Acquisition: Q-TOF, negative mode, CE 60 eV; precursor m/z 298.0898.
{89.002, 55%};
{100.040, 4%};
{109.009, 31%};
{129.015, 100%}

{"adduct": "[M-H]-", "neutral_mass": "299.0969", "formula": "C14H15F2NO4", "smiles": "O(CCCC(=O)NC1(C(=O)O)CC1)c1ccc(F)cc1F"}
